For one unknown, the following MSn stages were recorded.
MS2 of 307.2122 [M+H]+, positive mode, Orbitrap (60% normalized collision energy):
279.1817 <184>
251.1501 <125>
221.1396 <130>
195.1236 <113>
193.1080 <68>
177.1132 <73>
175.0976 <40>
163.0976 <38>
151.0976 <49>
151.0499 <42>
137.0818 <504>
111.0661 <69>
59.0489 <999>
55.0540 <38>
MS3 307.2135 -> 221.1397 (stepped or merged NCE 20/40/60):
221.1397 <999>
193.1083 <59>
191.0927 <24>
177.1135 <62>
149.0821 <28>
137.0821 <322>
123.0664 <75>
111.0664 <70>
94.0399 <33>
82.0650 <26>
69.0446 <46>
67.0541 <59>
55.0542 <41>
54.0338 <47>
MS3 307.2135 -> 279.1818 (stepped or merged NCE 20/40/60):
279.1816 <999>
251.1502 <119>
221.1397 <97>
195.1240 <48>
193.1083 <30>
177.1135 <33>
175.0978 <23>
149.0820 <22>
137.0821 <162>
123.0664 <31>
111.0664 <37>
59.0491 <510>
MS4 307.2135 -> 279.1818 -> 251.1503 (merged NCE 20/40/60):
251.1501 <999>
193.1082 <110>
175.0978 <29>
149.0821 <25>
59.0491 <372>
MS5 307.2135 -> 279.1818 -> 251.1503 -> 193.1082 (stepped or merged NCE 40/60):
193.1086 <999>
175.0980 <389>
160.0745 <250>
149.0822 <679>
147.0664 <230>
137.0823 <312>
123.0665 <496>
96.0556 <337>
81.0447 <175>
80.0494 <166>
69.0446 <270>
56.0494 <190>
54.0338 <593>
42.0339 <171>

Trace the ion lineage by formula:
C16H27N4O2+ -(C5H10O)-> C11H17N4O+
C16H27N4O2+ -(C2H4)-> C14H23N4O2+ -(C2H4)-> C12H19N4O2+ -(C3H6O)-> C9H13N4O+
1. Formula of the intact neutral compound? C16H26N4O2
2. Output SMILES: COCCn1c(C2CCC2)nnc1N1CCOC2(CCC2)C1
